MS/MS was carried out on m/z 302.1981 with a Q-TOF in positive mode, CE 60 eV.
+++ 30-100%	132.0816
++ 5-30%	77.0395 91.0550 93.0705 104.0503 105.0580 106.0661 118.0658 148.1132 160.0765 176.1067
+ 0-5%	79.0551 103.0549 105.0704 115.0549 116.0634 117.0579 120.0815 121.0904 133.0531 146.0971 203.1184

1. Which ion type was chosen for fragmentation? [M+H]+
2. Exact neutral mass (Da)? 301.1903
3. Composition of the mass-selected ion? C16H24N5O+
4. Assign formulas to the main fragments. 160.0765 C10H10NO+, 148.1132 C10H14N+, 132.0816 C9H10N+
5. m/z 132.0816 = C9H10N+
6. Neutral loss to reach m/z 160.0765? C6H14N4
7. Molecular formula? C16H23N5O
8. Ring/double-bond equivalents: 8
9. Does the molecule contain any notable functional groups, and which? amide, pyridine
10. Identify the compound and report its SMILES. CCc1nc(C(C)C)ccc1C(=O)N(C)Cc1nncn1C
